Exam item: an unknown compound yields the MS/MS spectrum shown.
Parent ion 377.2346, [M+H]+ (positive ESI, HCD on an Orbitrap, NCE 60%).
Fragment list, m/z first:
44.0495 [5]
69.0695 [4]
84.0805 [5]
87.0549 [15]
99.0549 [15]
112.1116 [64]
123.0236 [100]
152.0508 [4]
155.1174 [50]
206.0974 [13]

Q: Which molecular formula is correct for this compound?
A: C20H29FN4O2
Q: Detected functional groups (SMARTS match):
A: amide; tertiary amine; urea; benzene ring; piperidine; aryl fluoride
Q: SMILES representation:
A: O=C(NCCN1CCCCC1)NC1CCN(C(=O)c2ccccc2F)CC1
